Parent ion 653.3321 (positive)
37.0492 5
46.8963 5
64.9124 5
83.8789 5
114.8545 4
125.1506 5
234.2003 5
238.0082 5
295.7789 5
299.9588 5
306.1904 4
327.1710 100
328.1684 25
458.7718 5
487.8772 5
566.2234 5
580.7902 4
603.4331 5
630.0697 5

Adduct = [2M+H]+
Formula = C19H22N2O3
Instrument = Bruker timsTOF Pro 2
Collision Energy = 40 eV
Ccs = 245.6
